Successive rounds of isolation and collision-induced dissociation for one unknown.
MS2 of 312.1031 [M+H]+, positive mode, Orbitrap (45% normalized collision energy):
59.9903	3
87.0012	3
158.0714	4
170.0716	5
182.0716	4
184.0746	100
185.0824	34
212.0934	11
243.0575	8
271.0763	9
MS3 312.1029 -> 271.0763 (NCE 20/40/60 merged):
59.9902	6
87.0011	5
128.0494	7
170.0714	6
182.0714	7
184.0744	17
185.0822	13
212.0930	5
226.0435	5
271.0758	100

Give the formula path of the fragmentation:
C14H14N7S+ -(C2H3N)-> C12H11N6S+
FORMULA	C14H13N7S
SMILES	CC1=Nn2c(nnc2-c2cnn(-c3ccccc3)c2N)SC1
